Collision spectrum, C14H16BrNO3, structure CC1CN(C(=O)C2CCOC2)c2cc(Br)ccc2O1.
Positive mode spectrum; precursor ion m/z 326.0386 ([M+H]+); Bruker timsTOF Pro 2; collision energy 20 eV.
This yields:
intermediate at m/z 202.0867, 279.9972.
dominant at m/z 228.0026, 326.0391, 203.0954, 99.0447, 247.1212, 308.0284.
